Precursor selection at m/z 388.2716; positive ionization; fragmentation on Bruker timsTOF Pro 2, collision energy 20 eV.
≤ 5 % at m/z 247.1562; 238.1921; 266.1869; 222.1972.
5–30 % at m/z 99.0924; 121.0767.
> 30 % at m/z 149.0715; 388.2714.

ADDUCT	[M+H]+
CANDIDATE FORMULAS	C21H33N5O2 (+2.3 ppm), C15H35F2N5O4 (-3.6 ppm), C16H34ClN9 (+4.5 ppm), C16H33F4N5O (+5.7 ppm), C21H38FNO2S (+9.3 ppm); 21 CHNOPSFCl formulas within 10 ppm
FORMULA	C21H33N5O2
PRECURSOR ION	C21H34N5O2+
SMILES	CC1CCCC(NC(=O)CN2CCN(C(=O)c3cnn(C)c3C3CC3)CC2)C1
